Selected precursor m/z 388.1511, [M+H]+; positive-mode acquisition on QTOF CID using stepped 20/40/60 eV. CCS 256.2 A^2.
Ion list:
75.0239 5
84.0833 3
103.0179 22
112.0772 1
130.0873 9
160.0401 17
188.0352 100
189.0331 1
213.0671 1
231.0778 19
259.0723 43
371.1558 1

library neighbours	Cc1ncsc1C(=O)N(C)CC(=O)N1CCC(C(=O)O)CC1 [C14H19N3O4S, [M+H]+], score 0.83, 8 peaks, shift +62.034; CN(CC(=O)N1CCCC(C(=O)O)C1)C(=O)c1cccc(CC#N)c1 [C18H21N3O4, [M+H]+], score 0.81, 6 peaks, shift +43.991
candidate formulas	C20H25N3OS2 (-0.2 ppm), C19H21N3O6 (+2.0 ppm), C16H25ClF3NO4 (+3.6 ppm), C20H22FN3O2S (+5.5 ppm), C10H24ClFN9O2P (-6.4 ppm); 106 CHNOPSFCl formulas within 10 ppm
formula	C19H21N3O6
fragments	259.0723 C13H11N2O4+; 231.0778 C12H11N2O3+; 188.0352 C10H6NO3+; 160.0401 C9H6NO2+; 103.0179 C7H3O+
smiles	CN(CC(=O)N1CCCC(C(=O)O)C1)C(=O)c1ccc2c(c1)C(=O)N(C)C2=O
